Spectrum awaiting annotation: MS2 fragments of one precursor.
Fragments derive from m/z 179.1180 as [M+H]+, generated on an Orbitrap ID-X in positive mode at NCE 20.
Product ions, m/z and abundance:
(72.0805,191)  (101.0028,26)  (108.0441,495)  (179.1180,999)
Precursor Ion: C10H15N2O+
Formula: C10H14N2O
Smiles: C(C)N(CC)C(=O)c1cccnc1
Name: Nikethamide
